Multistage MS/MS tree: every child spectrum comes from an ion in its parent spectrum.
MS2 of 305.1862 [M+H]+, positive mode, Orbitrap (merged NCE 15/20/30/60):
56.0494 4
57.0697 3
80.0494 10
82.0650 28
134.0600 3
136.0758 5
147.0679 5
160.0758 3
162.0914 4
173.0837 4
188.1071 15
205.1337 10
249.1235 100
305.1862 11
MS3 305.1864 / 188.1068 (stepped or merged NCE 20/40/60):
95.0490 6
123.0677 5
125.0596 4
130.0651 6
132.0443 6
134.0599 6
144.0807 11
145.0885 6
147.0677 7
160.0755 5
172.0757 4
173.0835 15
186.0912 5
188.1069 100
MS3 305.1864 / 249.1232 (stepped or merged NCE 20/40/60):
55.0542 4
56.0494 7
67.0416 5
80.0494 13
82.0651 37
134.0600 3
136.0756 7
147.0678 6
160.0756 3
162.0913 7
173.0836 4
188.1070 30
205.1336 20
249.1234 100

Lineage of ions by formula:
C17H25N2O3+, minus C5H11NO2 gives C12H14NO+
C17H25N2O3+, minus C4H8 gives C13H17N2O3+
{"formula": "C17H24N2O3", "smiles": "COc1cccc(N2CC3CC2CN3C(=O)OC(C)(C)C)c1"}
